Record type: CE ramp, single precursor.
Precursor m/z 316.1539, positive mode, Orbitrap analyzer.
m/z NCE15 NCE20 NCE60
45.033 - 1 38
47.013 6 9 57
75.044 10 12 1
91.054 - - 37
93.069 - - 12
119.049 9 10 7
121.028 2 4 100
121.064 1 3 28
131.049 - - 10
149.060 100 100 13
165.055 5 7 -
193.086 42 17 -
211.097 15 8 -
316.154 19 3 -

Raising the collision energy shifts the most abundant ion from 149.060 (C9H9O2+) to 121.028 (C7H5O2+).
1. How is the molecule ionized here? [M+H]+
2. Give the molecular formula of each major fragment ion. 193.086 C11H13O3+, 149.060 C9H9O2+, 131.049 C9H7O+, 121.064 C8H9O+, 121.028 C7H5O2+, 93.069 C7H9+, 91.054 C7H7+, 75.044 C3H7O2+
3. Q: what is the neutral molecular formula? C18H21NO4
4. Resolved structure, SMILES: CCOCCOc1ccccc1C(=O)Nc1ccccc1OC
